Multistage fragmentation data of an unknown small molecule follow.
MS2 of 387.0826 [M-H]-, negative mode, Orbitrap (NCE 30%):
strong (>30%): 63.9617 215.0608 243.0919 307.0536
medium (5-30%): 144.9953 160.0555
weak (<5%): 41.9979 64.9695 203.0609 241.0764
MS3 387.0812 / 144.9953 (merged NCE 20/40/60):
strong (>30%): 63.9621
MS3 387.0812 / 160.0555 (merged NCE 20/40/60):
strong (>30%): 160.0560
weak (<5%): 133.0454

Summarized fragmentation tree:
C19H16FN2O4S-, minus C12H4FN2O2 gives C7H12O2S-
Q: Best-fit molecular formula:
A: C19H17FN2O4S
Q: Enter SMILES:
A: O=C(c1cc(-c2ccc(F)cc2)c[nH]1)N1CC(S(=O)(=O)Cc2ccco2)C1
